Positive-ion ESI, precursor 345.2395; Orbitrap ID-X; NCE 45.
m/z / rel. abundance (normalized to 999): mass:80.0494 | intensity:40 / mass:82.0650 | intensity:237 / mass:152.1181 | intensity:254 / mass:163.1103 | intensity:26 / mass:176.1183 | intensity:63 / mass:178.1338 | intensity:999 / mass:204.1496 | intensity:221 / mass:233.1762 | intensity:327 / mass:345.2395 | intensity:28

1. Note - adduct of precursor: [M+H]+
2. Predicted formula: C18H28N6O
3. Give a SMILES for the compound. n1nc(N2CCN(Cc3nc(C(C)C)no3)CC2)ccc1C(C)(C)C
